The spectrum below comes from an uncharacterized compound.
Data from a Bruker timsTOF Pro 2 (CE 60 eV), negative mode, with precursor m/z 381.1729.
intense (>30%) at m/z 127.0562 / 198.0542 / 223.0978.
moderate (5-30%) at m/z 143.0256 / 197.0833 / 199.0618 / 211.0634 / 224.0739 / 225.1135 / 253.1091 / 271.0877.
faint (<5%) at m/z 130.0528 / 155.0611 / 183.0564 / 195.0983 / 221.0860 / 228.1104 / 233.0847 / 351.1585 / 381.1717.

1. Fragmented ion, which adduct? [M-H]-
2. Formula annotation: C24H22N4O
3. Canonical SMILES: O=C(Nc1cccc(-c2nnc3n2CCCCC3)c1)c1ccc2ccccc2c1
4. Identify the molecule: N-(3-{5H,6H,7H,8H,9H-[1,2,4]triazolo[4,3-a]azepin-3-yl}phenyl)naphthalene-2-carboxamide
